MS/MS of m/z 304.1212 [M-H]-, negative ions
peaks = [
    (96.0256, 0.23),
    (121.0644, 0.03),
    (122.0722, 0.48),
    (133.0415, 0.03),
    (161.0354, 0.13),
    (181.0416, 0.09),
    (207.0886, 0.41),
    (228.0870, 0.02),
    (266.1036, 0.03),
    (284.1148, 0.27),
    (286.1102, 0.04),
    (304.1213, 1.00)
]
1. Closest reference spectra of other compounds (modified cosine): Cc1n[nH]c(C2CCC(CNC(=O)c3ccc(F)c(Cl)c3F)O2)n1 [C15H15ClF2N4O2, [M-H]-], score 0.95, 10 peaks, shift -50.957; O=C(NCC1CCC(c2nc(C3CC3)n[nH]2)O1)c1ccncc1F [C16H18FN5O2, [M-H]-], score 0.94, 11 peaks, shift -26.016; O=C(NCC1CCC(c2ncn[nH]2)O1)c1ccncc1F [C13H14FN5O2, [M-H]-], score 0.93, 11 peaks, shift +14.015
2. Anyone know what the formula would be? C14H16FN5O2
3. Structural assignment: Cc1n[nH]c(C2CCC(CNC(=O)c3ccncc3F)O2)n1
4. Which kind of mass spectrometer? Bruker timsTOF Pro 2
5. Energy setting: stepped 20/40/60 eV
6. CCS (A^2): 177.6
